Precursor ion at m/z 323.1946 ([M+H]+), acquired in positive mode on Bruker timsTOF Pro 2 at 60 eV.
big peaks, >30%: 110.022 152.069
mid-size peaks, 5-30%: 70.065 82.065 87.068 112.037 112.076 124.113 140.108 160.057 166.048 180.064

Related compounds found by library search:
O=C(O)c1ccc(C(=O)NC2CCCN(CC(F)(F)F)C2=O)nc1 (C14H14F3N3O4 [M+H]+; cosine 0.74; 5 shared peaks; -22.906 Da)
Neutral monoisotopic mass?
322.1868
MolecularFormula:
C15H25F3N2O2
Fragment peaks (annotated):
180.064 C7H9F3NO+; 152.069 C6H9F3N+; 110.022 C3H3F3N+
What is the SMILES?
CC1(C)CC(NC2CCCN(CC(F)(F)F)C2=O)C(C)(C)O1
